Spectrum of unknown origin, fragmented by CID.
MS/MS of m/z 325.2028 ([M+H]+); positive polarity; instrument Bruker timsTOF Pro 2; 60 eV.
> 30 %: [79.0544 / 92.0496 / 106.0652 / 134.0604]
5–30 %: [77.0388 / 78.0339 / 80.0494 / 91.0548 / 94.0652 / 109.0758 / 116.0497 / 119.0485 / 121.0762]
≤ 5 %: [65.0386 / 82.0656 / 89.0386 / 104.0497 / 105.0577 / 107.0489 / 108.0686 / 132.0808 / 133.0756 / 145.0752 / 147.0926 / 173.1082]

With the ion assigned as [M+H]+, the free molecule has mass 325.2028 - 1.0073 = 324.1955.
How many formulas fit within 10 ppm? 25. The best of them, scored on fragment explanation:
C19H24N4O +1.6 ppm, 100%
C16H25FN4O2 -1.9 ppm, 100%
C17H29N2O2P -3.5 ppm, 100%
C16H28N4OS -8.8 ppm, 100%
Result: C19H24N4O (+1.6 ppm, RDBE 10). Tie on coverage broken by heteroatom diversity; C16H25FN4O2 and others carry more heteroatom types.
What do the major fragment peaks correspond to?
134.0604 C8H8NO+, loss of C11H17N3
121.0762 C7H9N2+, loss of C12H16N2O
116.0497 C8H6N+, loss of C11H19N3O
106.0652 C7H8N+, loss of C12H17N3O
94.0652 C6H8N+, loss of C13H17N3O
92.0496 C6H6N+, loss of C13H19N3O
91.0548 C7H7+, loss of C12H18N4O; benzyl/tropylium
79.0544 C6H7+, loss of C13H18N4O
77.0388 C6H5+, loss of C13H20N4O; phenyl
Fragment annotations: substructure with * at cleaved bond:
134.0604 *Cc1cccc(C(N)=O)c1
121.0762 *CNc1cccc(C)n1
94.0652 *c1cccc(C)n1
92.0496 *c1cccc(C)n1
Solution: 3-[(3-{[(6-methylpyridin-2-yl)amino]methyl}pyrrolidin-1-yl)methyl]benzamide (C19H24N4O), SMILES Cc1cccc(NCC2CCN(Cc3cccc(C(N)=O)c3)C2)n1.
